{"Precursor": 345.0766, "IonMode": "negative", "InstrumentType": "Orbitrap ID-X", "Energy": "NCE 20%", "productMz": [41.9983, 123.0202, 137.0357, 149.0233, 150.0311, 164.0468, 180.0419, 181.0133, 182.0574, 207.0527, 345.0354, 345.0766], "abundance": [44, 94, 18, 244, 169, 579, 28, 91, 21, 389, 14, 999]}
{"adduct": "[M-H]-", "candidate_formulas": "C16H15ClN4O3 (+1.8 ppm), C11H20FO9P (+2.8 ppm), C11H23O8PS (-3.6 ppm), C14H11FN6O4 (+3.7 ppm), C11H16Cl2N8O (+4.2 ppm); 54 CHNOPSFCl formulas within 5 ppm", "formula": "C16H15ClN4O3", "diagnostic_ions": "41.9983 = cyanate", "rdbe": "11", "smiles": "Cc1noc2ncn(CC(=O)NCCc3ccccc3Cl)c(=O)c12", "name": "N-[2-(2-CHLOROPHENYL)ETHYL]-2-{3-METHYL-4-OXO-4H,5H-[1,2]OXAZOLO[5,4-D]PYRIMIDIN-5-YL}ACETAMIDE"}
